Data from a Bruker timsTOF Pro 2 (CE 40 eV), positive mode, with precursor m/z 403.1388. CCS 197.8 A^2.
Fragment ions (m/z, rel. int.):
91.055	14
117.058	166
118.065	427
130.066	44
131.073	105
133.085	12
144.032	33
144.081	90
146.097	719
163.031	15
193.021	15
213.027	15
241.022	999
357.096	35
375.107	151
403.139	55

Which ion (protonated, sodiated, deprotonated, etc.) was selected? [M+H]+. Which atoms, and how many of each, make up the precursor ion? C20H18F3N4O2+. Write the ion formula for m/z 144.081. C10H10N+. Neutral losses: C2H4 (ethylene) to 375.107. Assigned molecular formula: C20H17F3N4O2. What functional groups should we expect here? amide, benzene ring, pyridine, trifluoromethyl. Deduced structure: O=C(NCC1(c2ccccn2)CCC1)c1cccc(-c2noc(C(F)(F)F)n2)c1. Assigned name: N-{[1-(pyridin-2-yl)cyclobutyl]methyl}-3-[5-(trifluoromethyl)-1,2,4-oxadiazol-3-yl]benzamide.
